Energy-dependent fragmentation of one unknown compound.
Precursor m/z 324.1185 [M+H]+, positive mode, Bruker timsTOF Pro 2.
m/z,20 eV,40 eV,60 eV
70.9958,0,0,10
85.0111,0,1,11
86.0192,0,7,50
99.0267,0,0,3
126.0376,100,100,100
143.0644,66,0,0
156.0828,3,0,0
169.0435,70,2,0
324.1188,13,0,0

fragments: 169.0435 C7H9N2OS+, 126.0376 C6H8NS+
formula: C15H18FN3O2S
smiles: Cc1nc(CNC(=O)NCCOc2cccc(F)c2)sc1C
